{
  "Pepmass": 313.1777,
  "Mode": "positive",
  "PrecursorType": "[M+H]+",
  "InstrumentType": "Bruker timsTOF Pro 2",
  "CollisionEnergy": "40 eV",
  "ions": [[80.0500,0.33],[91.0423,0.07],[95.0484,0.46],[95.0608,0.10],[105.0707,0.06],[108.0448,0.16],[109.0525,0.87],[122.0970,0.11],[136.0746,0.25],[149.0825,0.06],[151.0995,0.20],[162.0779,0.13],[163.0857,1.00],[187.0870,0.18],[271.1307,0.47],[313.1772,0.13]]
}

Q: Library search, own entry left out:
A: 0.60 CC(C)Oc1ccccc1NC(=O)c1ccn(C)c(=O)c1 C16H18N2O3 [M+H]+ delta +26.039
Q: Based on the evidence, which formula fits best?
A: C16H20N6O
Q: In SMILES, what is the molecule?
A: CCCOc1cc(CNc2c(C)c(C)nc3ncnn23)ccn1
